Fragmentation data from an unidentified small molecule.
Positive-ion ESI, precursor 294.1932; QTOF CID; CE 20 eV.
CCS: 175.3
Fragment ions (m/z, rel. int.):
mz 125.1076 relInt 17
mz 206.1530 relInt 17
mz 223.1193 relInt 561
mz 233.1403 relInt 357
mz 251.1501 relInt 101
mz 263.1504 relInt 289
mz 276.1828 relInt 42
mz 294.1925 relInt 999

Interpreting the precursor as [M+H]+ gives M = 294.1932 - 1.0073, i.e. 293.1859 Da.
Formula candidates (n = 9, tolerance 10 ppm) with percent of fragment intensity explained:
C14H23N5O2 +2.6 ppm, 100%
C14H31NOS2 +4.2 ppm, 69%
C9H24ClN9 +5.5 ppm, 55%
m/z 125.1076 fits C7H13N2+ from C14H23N5O2 but has no sub-formula in C14H31NOS2.
Top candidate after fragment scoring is C14H23N5O2 at +2.6 ppm with RDBE 6.
Fragment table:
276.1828 C14H22N5O+, loss of water (H2O)
263.1504 C13H19N4O2+, loss of methylamine (CH5N)
251.1501 C12H19N4O2+, loss of C2H5N
233.1403 C12H17N4O+, loss of C2H7NO
223.1193 C10H15N4O2+, loss of C4H9N
Matched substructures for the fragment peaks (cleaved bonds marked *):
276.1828 *CCNC(=O)c1ccc(N2CC(C)N(C)C(C)C2)nn1
263.1504 *C(C)CN(CC(*)C)c1ccc(C(=O)NCCO)nn1
233.1403 *C(=O)c1ccc(N2CC(C)N(C)C(C)C2)nn1
Assigned: N-(2-hydroxyethyl)-6-[(3R,5S)-3,4,5-trimethylpiperazin-1-yl]pyridazine-3-carboxamide / C14H23N5O2 / CC1CN(c2ccc(C(=O)NCCO)nn2)CC(C)N1C
